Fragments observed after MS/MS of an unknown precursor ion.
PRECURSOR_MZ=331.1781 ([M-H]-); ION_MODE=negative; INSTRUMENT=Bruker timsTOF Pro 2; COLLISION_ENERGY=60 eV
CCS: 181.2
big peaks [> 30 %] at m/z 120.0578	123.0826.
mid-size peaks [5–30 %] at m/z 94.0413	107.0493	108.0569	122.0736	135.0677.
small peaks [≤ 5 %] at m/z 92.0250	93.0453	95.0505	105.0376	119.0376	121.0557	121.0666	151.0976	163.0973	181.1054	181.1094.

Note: [M-H]- assumed; M = 331.1781 + 1.0073 = 332.1854 Da.
Filtering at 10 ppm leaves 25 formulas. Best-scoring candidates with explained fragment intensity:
C10H24N10OS -0.5 ppm, 100%
C17H24N4O3 +1.6 ppm, 98%
C14H25FN4O4 -1.8 ppm, 100%
Fragment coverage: C17H24N4O3 equals C10H24N10OS. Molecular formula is C17H24N4O3 (+1.6 ppm, RDBE 8).
So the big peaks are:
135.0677 C6H7N4-, loss of C11H16O3
123.0826 C8H11O-, loss of C9H12N4O2
122.0736 C6H8N3-, loss of C11H15NO3
120.0578 C6H6N3-, loss of C11H17NO3
108.0569 C5H6N3-, loss of C12H17NO3
107.0493 C7H7O-, loss of C10H16N4O2
95.0505 C6H7O-, loss of C11H16N4O2
94.0413 C4H4N3-, loss of C13H19NO3
Fragment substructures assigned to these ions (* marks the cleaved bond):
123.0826 *c1cc(CC)c(CC)o1
108.0569 *CCC(*)c1ncn[nH]1
94.0413 *CC(*)c1ncn[nH]1
Structure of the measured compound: 4,5-diethyl-N-methyl-N-{[(2S,3S)-3-(1H-1,2,4-triazol-5-yl)oxolan-2-yl]methyl}furan-2-carboxamide, C17H24N4O3, CCc1cc(C(=O)N(C)CC2OCCC2c2ncn[nH]2)oc1CC.
